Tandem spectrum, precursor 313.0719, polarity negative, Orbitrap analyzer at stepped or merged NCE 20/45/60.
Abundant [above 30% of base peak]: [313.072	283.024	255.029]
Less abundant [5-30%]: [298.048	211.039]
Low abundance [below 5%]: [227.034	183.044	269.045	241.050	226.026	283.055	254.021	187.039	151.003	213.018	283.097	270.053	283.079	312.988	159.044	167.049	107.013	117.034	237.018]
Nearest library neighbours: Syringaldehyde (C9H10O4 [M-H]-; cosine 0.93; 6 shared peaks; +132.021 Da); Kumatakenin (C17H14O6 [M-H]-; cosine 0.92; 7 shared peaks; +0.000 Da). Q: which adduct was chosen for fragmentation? [M-H]-. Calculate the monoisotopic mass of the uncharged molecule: 314.0790. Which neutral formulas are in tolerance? C17H14O6 (+0.4 ppm), C9H16ClFN4O5 (-0.5 ppm), C8H16F2N6OS2 (-1.1 ppm), C12H21Cl2FN2S (+1.7 ppm), C16H9F3N4 (+4.0 ppm); 35 CHNOPSFCl formulas within 5 ppm. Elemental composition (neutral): C17H14O6. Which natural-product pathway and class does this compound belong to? Shikimates and Phenylpropanoids; Flavonoids. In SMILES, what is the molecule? COc1ccc(-c2oc3cc(O)cc(O)c3c(=O)c2OC)cc1. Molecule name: Ermanin.
